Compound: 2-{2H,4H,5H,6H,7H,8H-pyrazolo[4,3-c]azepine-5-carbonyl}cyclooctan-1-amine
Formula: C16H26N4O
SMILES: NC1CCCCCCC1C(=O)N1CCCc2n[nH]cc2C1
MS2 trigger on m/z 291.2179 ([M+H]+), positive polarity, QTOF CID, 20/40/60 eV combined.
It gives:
mz = { 95.0612, 109.0770, 121.0770, 138.1036, 154.1237, 164.0828, 274.1922, 291.2184 };
RelativeIntensity = { 19, 11, 48, 63, 10, 4, 27, 100 };
ion = ["C5H7N2+", "C6H9N2+", "C7H9N2+", "C7H12N3+", "C9H16NO+", "C8H10N3O+", "C16H24N3O+", "C16H27N4O+"]
